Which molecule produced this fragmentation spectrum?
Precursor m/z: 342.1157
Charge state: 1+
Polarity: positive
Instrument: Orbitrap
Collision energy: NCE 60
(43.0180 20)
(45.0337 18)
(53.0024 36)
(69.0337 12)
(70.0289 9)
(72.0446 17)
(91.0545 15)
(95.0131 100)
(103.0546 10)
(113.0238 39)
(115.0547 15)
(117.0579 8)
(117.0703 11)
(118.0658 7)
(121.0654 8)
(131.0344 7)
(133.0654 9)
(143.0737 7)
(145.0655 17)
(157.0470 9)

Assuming [M+H]+, what neutral mass results? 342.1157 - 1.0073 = 341.1084 Da.
Searched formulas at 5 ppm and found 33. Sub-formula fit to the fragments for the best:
C11H15N7O6 +0.1 ppm, 100%
C19H19NO3S -0.4 ppm, 96%
C9H17F2N7O3S +0.8 ppm, 96%
C16H17F2NO5 +2.8 ppm, 100%
C16H20FNO4S -3.8 ppm, 98%
The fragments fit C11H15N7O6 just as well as C16H17F2NO5, but the true formula is C16H17F2NO5 (+2.8 ppm, RDBE 8).
Major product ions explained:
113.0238 C5H5O3+, loss of C11H13F2NO2
95.0131 C5H3O2+, loss of C11H15F2NO3
53.0024 C3HO+, loss of C13H17F2NO4
45.0337 C2H5O+, loss of C14H13F2NO4
43.0180 C2H3O+, loss of C14H15F2NO4
These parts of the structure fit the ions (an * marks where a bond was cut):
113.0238 *C(=O)C1(C(=O)O)CC1
95.0131 *C(=O)C1(C(*)=O)CC1
The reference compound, C(F)(F)Oc1cccc(C2CN(C(=O)C3(C(=O)O)CC3)CCO2)c1, has the formula C16H17F2NO5.
